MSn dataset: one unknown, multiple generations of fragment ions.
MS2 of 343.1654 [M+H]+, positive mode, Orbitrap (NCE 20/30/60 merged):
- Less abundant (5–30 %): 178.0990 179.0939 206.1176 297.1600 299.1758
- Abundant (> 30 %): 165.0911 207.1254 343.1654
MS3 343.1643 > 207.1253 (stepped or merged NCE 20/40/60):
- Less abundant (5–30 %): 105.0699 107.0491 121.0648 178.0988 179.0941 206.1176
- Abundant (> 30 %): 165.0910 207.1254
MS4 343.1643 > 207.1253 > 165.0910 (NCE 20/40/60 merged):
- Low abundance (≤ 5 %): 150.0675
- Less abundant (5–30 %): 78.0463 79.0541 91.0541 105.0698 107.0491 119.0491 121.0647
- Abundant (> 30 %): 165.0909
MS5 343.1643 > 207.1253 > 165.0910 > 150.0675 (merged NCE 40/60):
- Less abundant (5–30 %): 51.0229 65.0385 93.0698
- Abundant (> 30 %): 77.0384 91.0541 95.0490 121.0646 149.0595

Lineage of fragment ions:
C19H23N2O4+ -(C7H6NO2)-> C12H17NO2+ -(C2H4N)-> C10H13O2+ -(CH3)-> C9H10O2+
Predicted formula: C19H22N2O4
Structure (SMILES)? COc1cc2c(cc1OC)CCN(C(C(=O)O)c1cccnc1)CC2
